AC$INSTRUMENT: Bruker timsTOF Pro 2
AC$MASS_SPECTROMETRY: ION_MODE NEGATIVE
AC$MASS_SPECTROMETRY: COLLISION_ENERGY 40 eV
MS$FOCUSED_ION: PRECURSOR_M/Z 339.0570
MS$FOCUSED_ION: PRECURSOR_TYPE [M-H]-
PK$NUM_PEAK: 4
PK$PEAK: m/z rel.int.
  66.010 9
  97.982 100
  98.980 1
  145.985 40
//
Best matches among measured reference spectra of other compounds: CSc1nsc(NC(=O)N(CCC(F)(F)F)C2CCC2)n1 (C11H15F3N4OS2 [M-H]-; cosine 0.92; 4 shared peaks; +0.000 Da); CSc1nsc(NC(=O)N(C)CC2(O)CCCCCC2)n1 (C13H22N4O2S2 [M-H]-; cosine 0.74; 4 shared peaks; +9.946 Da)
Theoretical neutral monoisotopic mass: 340.0639
Molecular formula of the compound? C11H15F3N4OS2
Which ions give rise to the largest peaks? 145.985 C3H4N3S2-; 97.982 C2N3S-
How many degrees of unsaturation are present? 5
Structural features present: urea; thioether; trifluoromethyl
2D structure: CSc1nsc(NC(=O)NC2CCCC(C(F)(F)F)C2)n1
